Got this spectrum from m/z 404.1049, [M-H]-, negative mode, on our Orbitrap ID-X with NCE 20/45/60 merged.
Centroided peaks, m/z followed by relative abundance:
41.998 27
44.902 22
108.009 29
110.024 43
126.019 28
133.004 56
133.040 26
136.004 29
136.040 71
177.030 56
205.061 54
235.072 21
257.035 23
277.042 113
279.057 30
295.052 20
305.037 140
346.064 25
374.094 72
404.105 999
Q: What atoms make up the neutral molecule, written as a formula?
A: C19H17F2N3O5
Q: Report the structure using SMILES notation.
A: CC1COC2Cn3cc(C(=O)NCc4ccc(F)cc4F)c(=O)c(O)c3C(=O)N12
Q: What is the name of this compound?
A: Cabotegravir
